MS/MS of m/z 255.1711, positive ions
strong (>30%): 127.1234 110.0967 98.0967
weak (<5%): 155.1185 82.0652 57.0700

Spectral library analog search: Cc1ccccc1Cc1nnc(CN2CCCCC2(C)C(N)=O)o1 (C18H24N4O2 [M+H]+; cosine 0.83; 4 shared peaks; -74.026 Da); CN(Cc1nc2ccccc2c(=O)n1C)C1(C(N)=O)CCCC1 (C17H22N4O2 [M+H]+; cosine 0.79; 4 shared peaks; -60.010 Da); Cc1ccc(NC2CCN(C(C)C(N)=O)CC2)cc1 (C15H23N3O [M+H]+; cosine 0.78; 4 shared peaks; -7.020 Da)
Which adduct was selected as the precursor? [M+H]+
What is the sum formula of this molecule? C13H22N2O3
What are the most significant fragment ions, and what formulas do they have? 127.1234 C7H15N2+, 110.0967 C7H12N+, 98.0967 C6H12N+
Best-matching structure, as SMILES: CC(C)(C)OC(=O)N1CCCCC12CCNC2=O
Which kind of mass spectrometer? Orbitrap ID-X
Which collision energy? NCE 60%
